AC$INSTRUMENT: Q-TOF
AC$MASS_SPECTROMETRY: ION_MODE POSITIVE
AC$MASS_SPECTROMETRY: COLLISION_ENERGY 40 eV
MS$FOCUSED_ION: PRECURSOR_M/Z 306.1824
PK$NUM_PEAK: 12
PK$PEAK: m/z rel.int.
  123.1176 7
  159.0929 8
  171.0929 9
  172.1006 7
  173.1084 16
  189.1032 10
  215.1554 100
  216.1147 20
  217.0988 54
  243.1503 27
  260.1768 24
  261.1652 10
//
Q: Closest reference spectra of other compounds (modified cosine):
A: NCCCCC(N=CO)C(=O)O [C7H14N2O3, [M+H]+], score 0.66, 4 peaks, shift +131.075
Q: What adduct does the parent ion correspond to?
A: [M+H]+
Q: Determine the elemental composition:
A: C16H23N3O3
Q: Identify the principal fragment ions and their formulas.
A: 260.1768 C15H22N3O+; 243.1503 C15H19N2O+; 217.0988 C12H13N2O2+; 216.1147 C12H14N3O+; 215.1554 C14H19N2+; 189.1032 C11H13N2O+; 173.1084 C11H13N2+; 171.0929 C11H11N2+
Q: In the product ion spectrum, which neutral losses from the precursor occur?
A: CH2O2 (formic acid (or H2O + CO)) to 260.1768
Q: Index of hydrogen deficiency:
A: 7
Q: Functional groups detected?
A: carboxylic acid; amide; pyridine; piperidine
Q: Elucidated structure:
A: CC(C)(CC1CCCN(c2cccc(C(=O)O)n2)C1)C(N)=O
